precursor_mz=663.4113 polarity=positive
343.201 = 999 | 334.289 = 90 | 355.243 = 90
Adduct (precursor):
[2M+Na]+
Elemental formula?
C18H28N2O3
Instrument:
Bruker timsTOF Pro 2
Which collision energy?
60 eV
CCS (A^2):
251.5
